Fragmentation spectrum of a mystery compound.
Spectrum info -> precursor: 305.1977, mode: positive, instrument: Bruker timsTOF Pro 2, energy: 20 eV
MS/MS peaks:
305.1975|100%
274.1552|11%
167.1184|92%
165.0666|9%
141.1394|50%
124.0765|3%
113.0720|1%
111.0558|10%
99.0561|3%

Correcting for [M+H]+, the parent compound comes out at 305.1977 - 1.0073 = 304.1904 Da.
12 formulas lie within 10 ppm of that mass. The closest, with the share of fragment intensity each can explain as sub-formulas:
C9H24N10S -0.6 ppm, 90%
C16H24N4O2 +1.6 ppm, 100%
C13H25FN4O3 -2.1 ppm, 95%
C14H29N2O3P -3.8 ppm, 95%
C9H21FN10O +6.7 ppm, 95%
Fragments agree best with C16H24N4O2, which has 7 rings plus double bonds and a +1.6 ppm error.
Consistent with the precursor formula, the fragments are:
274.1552 C15H20N3O2+, loss of methylamine (CH5N)
167.1184 C9H15N2O+, loss of C7H10N2O
165.0666 C8H9N2O2+, loss of C8H16N2
141.1394 C8H17N2+, loss of C8H8N2O2
99.0561 C4H7N2O+, loss of C12H18N2O
Portions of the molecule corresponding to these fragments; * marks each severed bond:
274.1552 *CC1CCCN(C(=O)Nc2cc(C)cnc2OC)C1C*
167.1184 *C(=O)N1CCCC2CN(C)CC21
165.0666 *C(=O)Nc1cc(C)cnc1OC
141.1394 *N1CCCC2CN(C)CC21
Hence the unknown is COc1ncc(C)cc1NC(=O)N1CCCC2CN(C)CC21, corresponding to C16H24N4O2.
